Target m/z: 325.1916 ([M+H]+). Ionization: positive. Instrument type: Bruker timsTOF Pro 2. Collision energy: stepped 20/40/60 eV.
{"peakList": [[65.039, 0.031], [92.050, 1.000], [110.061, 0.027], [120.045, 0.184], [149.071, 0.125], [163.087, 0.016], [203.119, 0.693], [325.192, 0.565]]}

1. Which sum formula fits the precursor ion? C20H25N2O2+
2. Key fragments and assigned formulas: 203.119 C12H15N2O+, 149.071 C8H9N2O+, 120.045 C7H6NO+, 92.050 C6H6N+, 65.039 C5H5+
3. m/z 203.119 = C12H15N2O+
4. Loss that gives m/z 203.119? C8H10O
5. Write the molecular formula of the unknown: C20H24N2O2
6. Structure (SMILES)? Cc1ccc(C)c(OC2CCN(C(=O)c3cccc(C)n3)CC2)c1
